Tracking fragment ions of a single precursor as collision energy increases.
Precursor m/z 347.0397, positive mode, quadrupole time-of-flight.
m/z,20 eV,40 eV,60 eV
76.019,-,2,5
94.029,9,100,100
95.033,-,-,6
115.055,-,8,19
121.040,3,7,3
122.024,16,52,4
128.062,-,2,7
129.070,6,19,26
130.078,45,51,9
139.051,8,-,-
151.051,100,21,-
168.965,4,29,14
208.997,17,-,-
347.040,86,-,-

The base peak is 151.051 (C7H7N2O2+) when the collision energy is low and 94.029 (C5H4NO+) when it is high.
1. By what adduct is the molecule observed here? [M+H]+
2. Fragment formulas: 208.997 C10H10Br+; 168.965 C7H6Br+; 151.051 C7H7N2O2+; 130.078 C10H10+; 129.070 C10H9+; 122.024 C6H4NO2+; 115.055 C9H7+; 94.029 C5H4NO+
3. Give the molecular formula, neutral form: C16H15BrN2O2
4. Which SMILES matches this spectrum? O=C(c1cc(O)ccn1)N1CC(Cc2ccccc2Br)C1
